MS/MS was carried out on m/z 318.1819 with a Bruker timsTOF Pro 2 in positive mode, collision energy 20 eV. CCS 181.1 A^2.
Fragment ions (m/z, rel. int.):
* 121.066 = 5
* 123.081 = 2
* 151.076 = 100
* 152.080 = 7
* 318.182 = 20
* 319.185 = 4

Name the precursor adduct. [M+H]+
Which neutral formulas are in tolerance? C14H24FN3O4 (-1.5 ppm), C17H23N3O3 (+2.2 ppm), C15H25F2N3S (+2.8 ppm); 22 CHNOPSFCl formulas within 10 ppm
Based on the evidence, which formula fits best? C17H23N3O3
Precursor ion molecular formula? C17H24N3O3+
Fragmentation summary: 151.076 C9H11O2+, 121.066 C8H9O+
Best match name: 5-(cyclopentylmethyl)-N-[(2,5-dimethoxyphenyl)methyl]-1,3,4-oxadiazol-2-amine
What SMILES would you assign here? COc1ccc(OC)c(CNc2nnc(CC3CCCC3)o2)c1
